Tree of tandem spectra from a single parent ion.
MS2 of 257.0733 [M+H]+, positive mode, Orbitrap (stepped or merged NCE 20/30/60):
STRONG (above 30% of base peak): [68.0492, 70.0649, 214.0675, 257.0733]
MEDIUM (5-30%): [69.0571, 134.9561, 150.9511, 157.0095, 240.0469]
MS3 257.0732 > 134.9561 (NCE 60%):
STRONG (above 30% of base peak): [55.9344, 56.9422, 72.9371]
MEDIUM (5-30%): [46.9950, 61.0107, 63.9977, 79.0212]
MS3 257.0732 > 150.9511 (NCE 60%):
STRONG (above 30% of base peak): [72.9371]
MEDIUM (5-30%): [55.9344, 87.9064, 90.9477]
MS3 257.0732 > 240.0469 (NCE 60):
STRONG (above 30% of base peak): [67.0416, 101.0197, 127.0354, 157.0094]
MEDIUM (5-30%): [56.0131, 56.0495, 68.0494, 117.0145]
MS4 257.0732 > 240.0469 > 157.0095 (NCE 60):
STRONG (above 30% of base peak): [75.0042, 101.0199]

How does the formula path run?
C11H11F2N2O3+ -(H3N)-> C11H8F2NO3+ -(C4H5NO)-> C7H3F2O2+
1. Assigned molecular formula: C11H10F2N2O3
2. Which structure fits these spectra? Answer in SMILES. NC(=O)N1CC2Oc3c(F)ccc(F)c3OC2C1
3. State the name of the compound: (3R,7S)-10,13-difluoro-2,8-dioxa-5-azatricyclo[7.4.0.0,3,7]trideca-1(13),9,11-triene-5-carboxamide
